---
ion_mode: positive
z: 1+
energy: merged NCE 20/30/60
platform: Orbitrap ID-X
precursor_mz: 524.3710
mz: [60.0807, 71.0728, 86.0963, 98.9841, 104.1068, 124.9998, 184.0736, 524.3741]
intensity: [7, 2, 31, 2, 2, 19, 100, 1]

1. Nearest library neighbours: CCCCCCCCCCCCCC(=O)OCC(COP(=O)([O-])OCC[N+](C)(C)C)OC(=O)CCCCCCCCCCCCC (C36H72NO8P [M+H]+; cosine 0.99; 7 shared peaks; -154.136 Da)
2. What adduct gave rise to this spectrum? [M]+
3. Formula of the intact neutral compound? C26H55NO7P+
4. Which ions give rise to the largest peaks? 184.0736 C5H15NO4P+; 124.9998 C2H6O4P+; 86.0963 C5H12N+; 60.0807 C3H10N+
5. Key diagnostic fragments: 184.0736 = phosphocholine head group, 60.0807 = protonated trimethylamine
6. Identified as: Platelet activating factor
7. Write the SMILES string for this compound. CCCCCCCCCCCCCCCCOCC(COP(=O)(O)OCC[N+](C)(C)C)OC(C)=O
